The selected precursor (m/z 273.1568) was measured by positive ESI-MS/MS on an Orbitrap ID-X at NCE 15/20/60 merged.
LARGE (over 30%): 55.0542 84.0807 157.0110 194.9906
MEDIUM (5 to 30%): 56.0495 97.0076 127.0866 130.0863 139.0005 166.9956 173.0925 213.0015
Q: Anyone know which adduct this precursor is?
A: [M+H]+
Q: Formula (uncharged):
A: C11H20N4O4
Q: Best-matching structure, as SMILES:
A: CC1(CCOC(=O)NCCCCC(N)C(=O)O)N=N1
